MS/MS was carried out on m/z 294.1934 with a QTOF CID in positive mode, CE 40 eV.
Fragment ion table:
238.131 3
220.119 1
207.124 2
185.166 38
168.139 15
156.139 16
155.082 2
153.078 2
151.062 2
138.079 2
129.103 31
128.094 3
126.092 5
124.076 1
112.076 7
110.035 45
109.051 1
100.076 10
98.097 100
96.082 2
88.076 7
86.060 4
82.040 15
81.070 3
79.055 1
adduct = [M+H]+
formula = C14H23N5O2
fragments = 185.166 C10H21N2O+; 168.139 C10H18NO+; 156.139 C9H18NO+; 129.103 C6H13N2O+; 110.035 C4H4N3O+; 100.076 C5H10NO+; 98.097 C6H12N+; 82.040 C3H4N3+
smiles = CCC1CN(C(=O)Cc2nc[nH]n2)CC1N1CCOCC1
